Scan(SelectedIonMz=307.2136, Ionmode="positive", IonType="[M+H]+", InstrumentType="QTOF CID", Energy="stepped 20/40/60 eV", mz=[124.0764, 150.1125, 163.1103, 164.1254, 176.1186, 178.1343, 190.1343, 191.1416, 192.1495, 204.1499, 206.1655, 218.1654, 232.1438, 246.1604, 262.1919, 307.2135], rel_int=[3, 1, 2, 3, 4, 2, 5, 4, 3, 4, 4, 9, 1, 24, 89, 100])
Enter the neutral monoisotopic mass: 306.2056. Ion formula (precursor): C16H27N4O2+. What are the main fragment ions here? 262.1919 C15H24N3O+; 246.1604 C14H20N3O+; 218.1654 C13H20N3+. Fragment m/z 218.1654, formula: C13H20N3+. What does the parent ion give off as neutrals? CH3NO (formamide (or NH3 + CO)) to 262.1919. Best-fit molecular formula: C16H26N4O2. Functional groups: amide, alcohol, aniline nitrogen, piperidine, pyrimidine. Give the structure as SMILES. CC(C)c1cc(N2CCCC(O)(C(N)=O)C2)nc(C(C)C)n1.
